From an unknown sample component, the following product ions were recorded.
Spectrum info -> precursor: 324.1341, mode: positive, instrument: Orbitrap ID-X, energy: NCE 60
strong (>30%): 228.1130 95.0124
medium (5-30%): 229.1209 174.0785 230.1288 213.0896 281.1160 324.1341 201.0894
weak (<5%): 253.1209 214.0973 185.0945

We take [M+H]+, so the intact neutral weighs 324.1341 - 1.0073 = 323.1268 Da.
Considering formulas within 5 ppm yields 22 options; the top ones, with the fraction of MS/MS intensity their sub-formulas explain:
C18H17N3O3 -0.5 ppm, 100%
C12H18N7O2P +2.7 ppm, 100%
C11H14FN9O2 +4.3 ppm, 100%
Candidate C18H17N3O3 preferred (-0.5 ppm, RDBE 12); candidates such as C12H18N7O2P achieve the same coverage only with more heteroatom kinds.
Main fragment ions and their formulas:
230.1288 C13H16N3O+, loss of C5H2O2
228.1130 C13H14N3O+, loss of C5H4O2
214.0973 C12H12N3O+, loss of C6H6O2
213.0896 C12H11N3O+, loss of C6H7O2
201.0894 C11H11N3O+, loss of C7H7O2
185.0945 C11H11N3+, loss of C7H7O3
174.0785 C10H10N2O+, loss of C8H8NO2
95.0124 C5H3O2+, loss of C13H15N3O
These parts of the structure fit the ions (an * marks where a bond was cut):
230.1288 *N1CCCn2cc(-c3cccc(OC)c3)nc21
228.1130 *N1CCCn2cc(-c3cccc(OC)c3)nc21
214.0973 *Oc1cccc(-c2cn3c(n2)N(*)CCC3)c1
213.0896 *Oc1cccc(-c2cn3c(n2)N(*)CCC3)c1
The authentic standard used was 8-(FURAN-2-CARBONYL)-2-(3-METHOXYPHENYL)-5H,6H,7H,8H-IMIDAZO[1,2-A]PYRIMIDINE, C18H17N3O3, SMILES COc1cccc(-c2cn3c(n2)N(C(=O)c2ccco2)CCC3)c1.
